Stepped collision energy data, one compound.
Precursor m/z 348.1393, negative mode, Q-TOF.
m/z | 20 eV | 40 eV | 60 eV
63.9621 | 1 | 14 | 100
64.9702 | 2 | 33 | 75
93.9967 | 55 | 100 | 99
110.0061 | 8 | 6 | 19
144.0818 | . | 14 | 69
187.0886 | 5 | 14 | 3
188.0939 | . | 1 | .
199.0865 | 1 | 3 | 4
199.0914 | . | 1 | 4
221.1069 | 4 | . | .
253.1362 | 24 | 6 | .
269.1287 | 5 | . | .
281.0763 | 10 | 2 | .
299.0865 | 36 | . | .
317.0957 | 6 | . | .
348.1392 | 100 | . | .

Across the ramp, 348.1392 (C17H22N3O3S-) is the base peak at the low end and 63.9621 (O2S-) at the high end.
Question: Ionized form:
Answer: [M-H]-
Question: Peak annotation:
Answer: 299.0865 C16H15N2O2S-; 253.1362 C16H17N2O-; 187.0886 C11H11N2O-; 144.0818 C10H10N-; 93.9967 CH4NO2S-; 64.9702 HO2S-; 63.9621 O2S-
Question: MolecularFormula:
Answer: C17H23N3O3S
Question: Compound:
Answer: 1-(4,6-dimethyl-1H-indole-2-carbonyl)-N-methylpiperidine-4-sulfonamide
Question: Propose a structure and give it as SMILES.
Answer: CNS(=O)(=O)C1CCN(C(=O)c2cc3c(C)cc(C)cc3[nH]2)CC1
